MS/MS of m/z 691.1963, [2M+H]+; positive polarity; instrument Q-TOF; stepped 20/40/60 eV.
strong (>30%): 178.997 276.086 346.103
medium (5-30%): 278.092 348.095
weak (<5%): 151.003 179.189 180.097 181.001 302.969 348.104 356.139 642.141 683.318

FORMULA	C17H16FN3O2S
SMILES	c1nc(C2CCCCCN2C(=O)c2cc3cc(F)ccc3s2)no1
